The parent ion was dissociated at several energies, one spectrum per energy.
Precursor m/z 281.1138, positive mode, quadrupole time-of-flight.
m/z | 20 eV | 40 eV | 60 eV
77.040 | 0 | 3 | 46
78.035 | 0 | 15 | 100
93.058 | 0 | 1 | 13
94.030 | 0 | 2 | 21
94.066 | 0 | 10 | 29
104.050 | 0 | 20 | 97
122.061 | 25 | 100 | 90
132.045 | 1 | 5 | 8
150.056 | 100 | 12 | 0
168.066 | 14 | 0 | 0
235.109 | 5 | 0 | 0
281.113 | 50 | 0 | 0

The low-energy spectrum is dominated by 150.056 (C8H8NO2+), the high-energy spectrum by 78.035 (C5H4N+).
{"adduct": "[M+H]+", "fragments": "150.056 C8H8NO2+; 122.061 C7H8NO+; 104.050 C7H6N+; 94.066 C6H8N+; 94.030 C5H4NO+; 93.058 C6H7N+; 78.035 C5H4N+", "formula": "C13H16N2O5", "smiles": "CCOc1cccnc1C(=O)N1CCOC(C(=O)O)C1"}
